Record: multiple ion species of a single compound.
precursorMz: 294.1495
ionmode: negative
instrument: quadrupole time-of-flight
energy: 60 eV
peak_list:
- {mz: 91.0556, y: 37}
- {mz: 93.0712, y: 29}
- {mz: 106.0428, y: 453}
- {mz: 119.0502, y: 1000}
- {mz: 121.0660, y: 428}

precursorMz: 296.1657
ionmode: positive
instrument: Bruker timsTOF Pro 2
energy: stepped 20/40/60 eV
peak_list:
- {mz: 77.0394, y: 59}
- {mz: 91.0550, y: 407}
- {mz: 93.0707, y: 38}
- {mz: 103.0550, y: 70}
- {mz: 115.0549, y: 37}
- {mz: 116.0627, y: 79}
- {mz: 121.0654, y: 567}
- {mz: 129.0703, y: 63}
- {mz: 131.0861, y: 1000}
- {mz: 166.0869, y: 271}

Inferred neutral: 295.1568 from 294.1495 as [M-H]-; 295.1584 from 296.1657 as [M+H]+
- Candidate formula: C19H21NO2
- Fragment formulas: from the [M+H]+ precursor, 166.0869 C9H12NO2+, 131.0861 C10H11+, 121.0654 C8H9O+, 116.0627 C9H8+, 91.0550 C7H7+
- Identify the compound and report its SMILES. CC(C(=O)NC1CCCc2ccccc21)c1cccc(O)c1
